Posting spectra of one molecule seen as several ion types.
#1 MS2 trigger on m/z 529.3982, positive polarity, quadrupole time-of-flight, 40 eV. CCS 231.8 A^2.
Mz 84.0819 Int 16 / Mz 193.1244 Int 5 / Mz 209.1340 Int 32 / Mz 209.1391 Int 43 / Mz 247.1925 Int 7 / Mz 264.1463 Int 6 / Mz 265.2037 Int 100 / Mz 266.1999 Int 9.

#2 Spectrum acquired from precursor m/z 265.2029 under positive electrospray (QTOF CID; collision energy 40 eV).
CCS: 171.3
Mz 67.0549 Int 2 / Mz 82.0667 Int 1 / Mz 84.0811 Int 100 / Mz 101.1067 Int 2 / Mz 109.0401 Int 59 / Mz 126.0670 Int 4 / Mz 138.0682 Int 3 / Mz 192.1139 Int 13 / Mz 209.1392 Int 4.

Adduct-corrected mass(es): 264.1955 from 529.3982 as [2M+H]+; 264.1956 from 265.2029 as [M+H]+.
Molecular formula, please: C14H24N4O. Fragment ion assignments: from the [M+H]+ precursor, 209.1392 C10H17N4O+; 192.1139 C10H14N3O+; 109.0401 C5H5N2O+; 84.0811 C5H10N+. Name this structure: 1-(1-tert-butyl-5-methyl-1H-pyrazole-3-carbonyl)piperidin-3-amine. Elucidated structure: Cc1cc(C(=O)N2CCCC(N)C2)nn1C(C)(C)C.
